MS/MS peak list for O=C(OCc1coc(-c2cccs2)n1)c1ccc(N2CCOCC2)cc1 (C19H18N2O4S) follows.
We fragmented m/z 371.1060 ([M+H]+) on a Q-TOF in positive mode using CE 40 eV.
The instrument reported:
109.011: 1000, 190.087: 280, 136.022: 212, 164.017: 108
